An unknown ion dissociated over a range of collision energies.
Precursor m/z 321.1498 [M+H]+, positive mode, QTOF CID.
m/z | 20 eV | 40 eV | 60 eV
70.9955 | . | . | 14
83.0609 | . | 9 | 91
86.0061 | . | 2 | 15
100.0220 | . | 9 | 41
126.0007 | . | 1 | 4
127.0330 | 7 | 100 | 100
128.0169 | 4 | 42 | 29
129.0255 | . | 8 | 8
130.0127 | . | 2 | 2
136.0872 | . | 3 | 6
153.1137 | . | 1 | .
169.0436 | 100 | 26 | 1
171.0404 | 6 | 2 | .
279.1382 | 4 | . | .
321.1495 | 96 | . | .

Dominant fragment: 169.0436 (C7H9N2OS+) at low energy, 127.0330 (C5H7N2S+) at high energy.
{"formula": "C14H20N6OS", "smiles": "CC(=O)N(C)c1nc(CNC2CCc3nc(C)nn3C2)cs1"}
